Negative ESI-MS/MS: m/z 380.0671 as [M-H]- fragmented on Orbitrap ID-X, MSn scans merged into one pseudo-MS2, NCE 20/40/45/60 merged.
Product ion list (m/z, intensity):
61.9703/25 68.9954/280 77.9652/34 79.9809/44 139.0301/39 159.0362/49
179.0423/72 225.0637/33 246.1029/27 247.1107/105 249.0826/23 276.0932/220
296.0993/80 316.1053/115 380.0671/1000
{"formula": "C17H14F3N3O2S", "smiles": "Cc1ccc(-c2cc(C(F)(F)F)nn2-c2ccc(S(N)(=O)=O)cc2)cc1", "name": "celecoxib"}
